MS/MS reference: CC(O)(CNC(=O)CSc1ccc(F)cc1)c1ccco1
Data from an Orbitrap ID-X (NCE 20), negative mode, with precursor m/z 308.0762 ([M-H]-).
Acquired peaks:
mass=41.998; h=8 | mass=72.975; h=6
mass=90.985; h=12 | mass=112.040; h=2
mass=127.002; h=100 | mass=141.018; h=5
mass=166.051; h=7 | mass=240.050; h=42
mass=308.077; h=22
